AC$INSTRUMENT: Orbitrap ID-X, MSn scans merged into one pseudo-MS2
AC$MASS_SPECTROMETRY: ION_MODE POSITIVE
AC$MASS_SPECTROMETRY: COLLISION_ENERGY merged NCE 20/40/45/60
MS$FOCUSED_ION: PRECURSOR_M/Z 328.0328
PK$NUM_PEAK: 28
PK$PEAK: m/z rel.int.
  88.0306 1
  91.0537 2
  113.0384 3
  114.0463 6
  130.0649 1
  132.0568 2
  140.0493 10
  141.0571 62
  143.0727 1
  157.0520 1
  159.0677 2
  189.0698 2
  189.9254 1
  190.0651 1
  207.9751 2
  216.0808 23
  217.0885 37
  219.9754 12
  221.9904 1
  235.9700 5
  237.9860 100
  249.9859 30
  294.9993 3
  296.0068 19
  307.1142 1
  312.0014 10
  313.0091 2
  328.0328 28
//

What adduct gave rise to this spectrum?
[M+H]+
Empirical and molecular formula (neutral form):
C17H14BrNO
Can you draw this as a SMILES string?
COc1nc2cc(Br)ccc2cc1Cc1ccccc1
Identify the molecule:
3-benzyl-7-bromo-2-methoxyquinoline
